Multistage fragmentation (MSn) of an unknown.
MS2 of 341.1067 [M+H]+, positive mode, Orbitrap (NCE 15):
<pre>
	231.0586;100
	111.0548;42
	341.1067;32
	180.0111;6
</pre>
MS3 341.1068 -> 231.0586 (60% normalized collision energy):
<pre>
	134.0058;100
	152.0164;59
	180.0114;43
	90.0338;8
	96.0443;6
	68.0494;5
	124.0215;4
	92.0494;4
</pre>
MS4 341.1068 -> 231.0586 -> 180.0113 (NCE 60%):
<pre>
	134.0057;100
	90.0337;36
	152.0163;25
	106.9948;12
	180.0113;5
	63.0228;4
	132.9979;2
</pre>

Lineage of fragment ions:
C17H17N4O2S+ -(C5H6N2O)-> C12H11N2OS+
formula: C17H16N4O2S
smiles: Cc1nccc(OC2CCN(C(=O)c3nc4ccccc4s3)C2)n1
name: 2-{3-[(2-methylpyrimidin-4-yl)oxy]pyrrolidine-1-carbonyl}-1,3-benzothiazole
